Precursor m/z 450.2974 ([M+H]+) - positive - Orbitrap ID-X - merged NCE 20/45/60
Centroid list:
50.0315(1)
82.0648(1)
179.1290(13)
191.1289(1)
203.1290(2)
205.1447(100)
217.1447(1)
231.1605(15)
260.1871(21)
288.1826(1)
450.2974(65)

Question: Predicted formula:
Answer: C25H35N7O
Question: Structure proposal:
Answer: Cc1cc(N2CCCC2)nc(N2CCN(CC(=O)N3CCN(c4ccccc4)CC3)CC2)n1
